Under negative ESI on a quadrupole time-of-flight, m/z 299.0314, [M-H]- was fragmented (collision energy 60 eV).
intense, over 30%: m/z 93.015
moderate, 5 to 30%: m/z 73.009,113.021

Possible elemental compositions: C12H10F2N2O3S (+2.2 ppm), C9H17ClN2O3S2 (+5.9 ppm), C14H8F4O3 (-7.6 ppm), C18H8N2OS (+9.8 ppm); 70 CHNOPSFCl formulas within 10 ppm. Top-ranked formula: C12H10F2N2O3S. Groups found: sulfonamide; benzene ring; pyridine; aryl fluoride. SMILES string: Cc1ccc(NS(=O)(=O)c2c(F)cccc2F)c(O)n1.
